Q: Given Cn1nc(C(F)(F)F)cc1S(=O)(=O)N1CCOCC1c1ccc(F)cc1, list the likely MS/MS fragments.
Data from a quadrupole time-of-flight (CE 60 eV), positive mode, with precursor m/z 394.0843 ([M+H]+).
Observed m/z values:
163.0482  100, 131.0429  75, 123.0050  72, 81.0451  47, 164.0423  44, 130.0338  43, 149.0320  34, 109.0475  27, 165.0275  21, 137.0218  16, 89.0183  13, 143.0398  13, 212.9956  13, 213.9972  11, 147.0341  9, 157.0566  7
